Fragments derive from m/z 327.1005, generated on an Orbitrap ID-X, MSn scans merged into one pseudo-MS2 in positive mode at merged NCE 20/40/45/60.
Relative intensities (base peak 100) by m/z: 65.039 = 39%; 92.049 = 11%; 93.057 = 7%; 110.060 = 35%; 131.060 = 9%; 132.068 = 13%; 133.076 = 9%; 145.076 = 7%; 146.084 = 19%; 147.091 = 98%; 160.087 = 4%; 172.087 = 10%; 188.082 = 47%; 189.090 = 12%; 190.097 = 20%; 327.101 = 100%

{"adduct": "[M+H]+", "formula": "C17H15ClN4O", "fragments": "190.097 C10H12N3O+, 188.082 C10H10N3O+, 172.087 C10H10N3+, 147.091 C9H11N2+, 146.084 C9H10N2+, 133.076 C8H9N2+, 132.068 C8H8N2+, 131.060 C8H7N2+", "groups": "amide, benzene ring, pyridine, imidazole, aryl chloride", "smiles": "Cc1ccc2nc(C)c(C(=O)NN=Cc3cccc(Cl)c3)n2c1", "name": "N'-(3-chlorobenzylidene)-2,6-dimethylimidazo[1,2-a]pyridine-3-carbohydrazide"}
